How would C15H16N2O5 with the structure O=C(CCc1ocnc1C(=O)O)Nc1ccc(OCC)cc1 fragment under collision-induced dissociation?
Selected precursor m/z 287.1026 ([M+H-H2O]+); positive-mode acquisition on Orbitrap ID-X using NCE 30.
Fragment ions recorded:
# Product m/z	height
69.0695	0.64
96.0804	0.84
117.0569	0.32
138.0910	0.19
140.0339	1.00
162.0910	0.25
215.0813	0.34
259.1075	0.75
